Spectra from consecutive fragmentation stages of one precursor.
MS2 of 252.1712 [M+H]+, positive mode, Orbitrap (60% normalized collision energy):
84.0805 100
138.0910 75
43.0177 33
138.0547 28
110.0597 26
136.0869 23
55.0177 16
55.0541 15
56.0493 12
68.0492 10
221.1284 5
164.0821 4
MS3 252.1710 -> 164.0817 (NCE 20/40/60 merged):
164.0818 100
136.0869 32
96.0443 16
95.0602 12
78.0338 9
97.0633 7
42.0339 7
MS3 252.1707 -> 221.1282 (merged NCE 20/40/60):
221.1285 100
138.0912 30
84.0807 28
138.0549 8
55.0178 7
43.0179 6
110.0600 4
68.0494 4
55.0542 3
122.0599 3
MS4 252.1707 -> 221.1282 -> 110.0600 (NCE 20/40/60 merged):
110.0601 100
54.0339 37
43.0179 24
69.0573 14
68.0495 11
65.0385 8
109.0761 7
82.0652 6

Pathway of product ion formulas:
C13H22N3O2+ -(C5H12O)-> C8H10N3O+
C13H22N3O2+ -(CH5N)-> C12H17N2O2+ -(C6H9NO)-> C6H8NO+
Give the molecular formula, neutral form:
C13H21N3O2
Structural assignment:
CNCC1CCCN1C(=O)CCc1cc(C)on1
